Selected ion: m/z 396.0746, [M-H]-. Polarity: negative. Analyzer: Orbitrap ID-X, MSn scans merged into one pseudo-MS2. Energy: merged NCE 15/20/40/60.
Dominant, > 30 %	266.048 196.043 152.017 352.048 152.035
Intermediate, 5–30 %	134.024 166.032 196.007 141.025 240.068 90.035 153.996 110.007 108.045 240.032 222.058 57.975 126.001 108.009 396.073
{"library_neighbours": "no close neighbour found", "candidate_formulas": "C18H12FN5O5 (-0.9 ppm), C19H16N3O5P (-2.2 ppm), C12H17ClF5N3O4 (-2.3 ppm), C17H19NO8S (-3.2 ppm), C17H15F3N3O3P (+3.9 ppm); 90 CHNOPSFCl formulas within 5 ppm", "formula": "C17H19NO8S", "smiles": "C1(=O)C(C(C)O)C2SC(C3CCCO3)=C(C(=O)OCc3oc(=O)oc3C)N12"}
